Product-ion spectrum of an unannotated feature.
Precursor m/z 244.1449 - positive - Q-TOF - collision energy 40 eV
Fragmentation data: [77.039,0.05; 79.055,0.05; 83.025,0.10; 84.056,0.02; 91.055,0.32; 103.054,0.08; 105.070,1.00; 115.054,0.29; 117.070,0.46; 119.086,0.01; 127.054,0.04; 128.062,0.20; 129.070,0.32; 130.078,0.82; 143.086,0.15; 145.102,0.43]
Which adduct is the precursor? [M+H]+. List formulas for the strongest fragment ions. 145.102 C11H13+; 130.078 C10H10+; 129.070 C10H9+; 128.062 C10H8+; 117.070 C9H9+; 115.054 C9H7+; 105.070 C8H9+; 91.055 C7H7+. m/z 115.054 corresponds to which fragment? C9H7+. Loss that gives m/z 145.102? C3H5N3O. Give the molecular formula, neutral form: C14H17N3O. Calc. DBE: 8. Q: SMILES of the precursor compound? Cc1nnc(N2CCCC2c2ccccc2C)o1.
